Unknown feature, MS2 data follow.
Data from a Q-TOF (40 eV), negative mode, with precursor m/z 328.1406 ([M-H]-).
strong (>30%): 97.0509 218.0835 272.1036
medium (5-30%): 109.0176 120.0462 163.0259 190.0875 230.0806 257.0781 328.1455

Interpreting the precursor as [M-H]- gives M = 328.1406 + 1.0073, i.e. 329.1479 Da.
Tolerance 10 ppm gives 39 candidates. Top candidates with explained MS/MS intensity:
C11H20ClN9O -0.2 ppm, 93%
C16H19N5O3 -2.8 ppm, 100%
C9H24FN7OS2 +3.3 ppm, 93%
C14H18F3N5O +4.7 ppm, 96%
The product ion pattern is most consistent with C16H19N5O3 (mass error -2.8 ppm, RDBE 10).
Interpreting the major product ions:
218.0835 C12H12NO3-, loss of C4H6N4
190.0875 C11H12NO2-, loss of C5H6N4O
163.0259 C6H3N4O2-, loss of C10H15NO
120.0462 C7H6NO-, loss of C9H12N4O2
97.0509 C3H5N4-, loss of C13H13NO3
It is 1-[(4-methoxyphenyl)methyl]-N-(4-methyl-4H-1,2,4-triazol-3-yl)-5-oxopyrrolidine-3-carboxamide, C16H19N5O3; SMILES string COc1ccc(CN2CC(C(=O)Nc3nncn3C)CC2=O)cc1.
